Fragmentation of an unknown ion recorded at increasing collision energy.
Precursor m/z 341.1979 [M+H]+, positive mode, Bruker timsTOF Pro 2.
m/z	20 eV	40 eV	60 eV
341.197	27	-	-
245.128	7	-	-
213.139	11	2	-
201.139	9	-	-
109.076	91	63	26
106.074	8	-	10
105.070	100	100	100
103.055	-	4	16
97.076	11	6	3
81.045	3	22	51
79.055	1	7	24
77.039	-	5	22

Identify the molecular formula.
C19H24N4O2
Annotated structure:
CCn1cc(CNC(=O)C2CC(=O)N(Cc3ccc(C)cc3)C2)cn1
